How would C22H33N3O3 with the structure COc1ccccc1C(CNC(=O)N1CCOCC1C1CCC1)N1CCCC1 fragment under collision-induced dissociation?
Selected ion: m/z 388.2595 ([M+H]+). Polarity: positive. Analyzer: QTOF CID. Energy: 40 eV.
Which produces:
big peaks [above 30% of base peak]: 81.071	88.040 | mid-size peaks [5-30%]: 79.055	176.072	150.092	100.040	168.102	317.187	99.081 | small peaks [below 5%]: 70.030	142.124	77.039	219.113	140.108
CCS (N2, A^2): 197.4
